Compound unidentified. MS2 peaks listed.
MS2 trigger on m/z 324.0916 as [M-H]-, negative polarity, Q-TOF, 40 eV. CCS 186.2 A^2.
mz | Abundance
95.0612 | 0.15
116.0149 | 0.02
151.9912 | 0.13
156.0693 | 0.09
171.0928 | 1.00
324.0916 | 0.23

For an [M-H]- ion, the uncharged species has mass 324.0916 + 1.0073 = 325.0989 Da.
58 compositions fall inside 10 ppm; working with C18H16ClN3O (+2.1 ppm; RDBE 12).
Which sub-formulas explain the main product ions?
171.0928 C11H11N2-, loss of C7H4ClNO
156.0693 C10H8N2-, loss of C8H7ClNO
151.9912 C7H3ClNO-, loss of C11H12N2
95.0612 C5H7N2-, loss of C13H8ClNO
Which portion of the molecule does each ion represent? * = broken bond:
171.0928 *c1ccc(-n2nc(C)cc2C)cc1
151.9912 *C(=O)Nc1cccc(Cl)c1
95.0612 *n1nc(C)cc1C
Pretty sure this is Cc1cc(C)n(-c2ccc(C(=O)Nc3cccc(Cl)c3)cc2)n1 - formula checks out as C18H16ClN3O.
Caveat: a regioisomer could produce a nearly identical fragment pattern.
